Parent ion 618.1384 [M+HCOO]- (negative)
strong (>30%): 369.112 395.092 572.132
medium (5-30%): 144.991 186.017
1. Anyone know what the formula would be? C25H22F3N7O4S
2. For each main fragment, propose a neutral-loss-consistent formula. 572.132 C25H21F3N7O4S-
3. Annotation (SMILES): CN(c1ccc(NC(=O)Nc2ccc(OC(F)(F)F)cc2)cc1)c1ccnc(Nc2cccc(S(N)(=O)=O)c2)n1
4. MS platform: Orbitrap ID-X
5. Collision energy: NCE 15%
